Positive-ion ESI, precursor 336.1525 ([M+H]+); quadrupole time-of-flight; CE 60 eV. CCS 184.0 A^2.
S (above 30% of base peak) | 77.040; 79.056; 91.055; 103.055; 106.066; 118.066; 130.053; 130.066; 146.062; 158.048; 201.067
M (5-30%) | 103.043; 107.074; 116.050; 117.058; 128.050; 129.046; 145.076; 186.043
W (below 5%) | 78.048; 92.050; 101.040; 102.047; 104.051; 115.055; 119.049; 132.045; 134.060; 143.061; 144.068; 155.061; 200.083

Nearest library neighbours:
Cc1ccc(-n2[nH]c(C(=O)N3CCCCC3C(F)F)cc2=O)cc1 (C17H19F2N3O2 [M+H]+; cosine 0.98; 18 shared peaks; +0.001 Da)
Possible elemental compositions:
C17H19F2N3O2 (+2.1 ppm), C9H23F2N5O4S (+4.0 ppm), C20H18FN3O (+5.5 ppm), C23H17N3 (+8.9 ppm); 45 CHNOPSFCl formulas within 10 ppm
Elemental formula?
C17H19F2N3O2
Which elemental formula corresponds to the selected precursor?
C17H20F2N3O2+
Detected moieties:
amide, benzene ring, pyrazole
Annotated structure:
Cc1ccc(-n2[nH]c(C(=O)NC3(C(F)F)CCCC3)cc2=O)cc1
